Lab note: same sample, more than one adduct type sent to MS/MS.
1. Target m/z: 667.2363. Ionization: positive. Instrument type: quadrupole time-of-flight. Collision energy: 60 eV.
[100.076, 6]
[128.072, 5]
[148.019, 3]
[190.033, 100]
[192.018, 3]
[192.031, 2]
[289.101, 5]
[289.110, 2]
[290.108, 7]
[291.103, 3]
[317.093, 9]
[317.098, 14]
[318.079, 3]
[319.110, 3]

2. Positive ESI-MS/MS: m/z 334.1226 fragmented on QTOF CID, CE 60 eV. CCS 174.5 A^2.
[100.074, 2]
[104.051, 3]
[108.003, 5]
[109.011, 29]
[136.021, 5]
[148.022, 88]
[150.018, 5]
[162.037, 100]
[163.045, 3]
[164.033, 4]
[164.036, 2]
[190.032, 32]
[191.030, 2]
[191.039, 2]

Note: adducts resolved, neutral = 333.1145 from 667.2363 as [2M+H]+, 333.1153 from 334.1226 as [M+H]+.
Formula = C16H19N3O3S
Fragments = from the [M+H]+ precursor, 190.032 C10H8NOS+, 162.037 C9H8NS+, 148.022 C8H6NS+, 109.011 C6H5S+, 108.003 C6H4S+
Smiles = N(CC(C)(C)C(N)=O)C(=O)C12CCC(=O)N1c1ccccc1S2
